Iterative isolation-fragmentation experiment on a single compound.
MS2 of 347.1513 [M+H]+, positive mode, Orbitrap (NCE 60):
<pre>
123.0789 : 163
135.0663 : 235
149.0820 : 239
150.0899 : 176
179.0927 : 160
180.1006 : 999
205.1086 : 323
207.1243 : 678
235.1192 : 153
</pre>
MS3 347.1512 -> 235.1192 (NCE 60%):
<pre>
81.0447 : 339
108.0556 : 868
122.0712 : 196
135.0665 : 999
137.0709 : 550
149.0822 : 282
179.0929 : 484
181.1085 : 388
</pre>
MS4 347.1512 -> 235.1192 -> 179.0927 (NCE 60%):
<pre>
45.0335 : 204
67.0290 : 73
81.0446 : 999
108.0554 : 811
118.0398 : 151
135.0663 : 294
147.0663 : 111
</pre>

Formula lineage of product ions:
C17H20FN4O3+ -(C6H5FO)-> C11H15N4O2+ -(C3H4O)-> C8H11N4O+
State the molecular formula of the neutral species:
C17H19FN4O3
What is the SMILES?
CC(Oc1ccc(F)cc1)C(=O)Nc1cc(N2CCOCC2)ncn1
